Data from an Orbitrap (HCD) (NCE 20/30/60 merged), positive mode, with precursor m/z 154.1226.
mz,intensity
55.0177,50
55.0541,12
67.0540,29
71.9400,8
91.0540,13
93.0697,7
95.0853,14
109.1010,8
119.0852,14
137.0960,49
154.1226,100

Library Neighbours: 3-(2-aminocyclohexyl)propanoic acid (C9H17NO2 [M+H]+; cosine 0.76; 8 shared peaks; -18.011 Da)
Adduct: [M+H-H2O]+
Candidate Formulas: C9H17NO2 (-0.2 ppm)
Formula: C9H17NO2
Fragments: 137.0960 C9H13O+, 119.0852 C9H11+, 109.1010 C8H13+, 95.0853 C7H11+, 93.0697 C7H9+, 67.0540 C5H7+, 55.0541 C4H7+, 55.0177 C3H3O+
Class: Amino acids, peptides, and analogues
Groups: carboxylic acid, primary amine
Name: gabapentin
Smiles: NCC1(CC(=O)O)CCCCC1
